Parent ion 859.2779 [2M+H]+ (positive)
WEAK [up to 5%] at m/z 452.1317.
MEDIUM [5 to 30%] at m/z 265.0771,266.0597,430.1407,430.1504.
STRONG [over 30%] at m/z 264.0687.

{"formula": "C21H23N3O5S", "fragments": "264.0687 C13H14NO3S+", "smiles": "CCOc1ccc(C(=O)N2CSCC2C(=O)Nc2ccc(NC(=O)OC)cc2)cc1", "name": "methyl N-{4-[3-(4-ethoxybenzoyl)-1,3-thiazolidine-4-amido]phenyl}carbamate", "instrument": "Bruker timsTOF Pro 2", "collision_energy": "20 eV"}
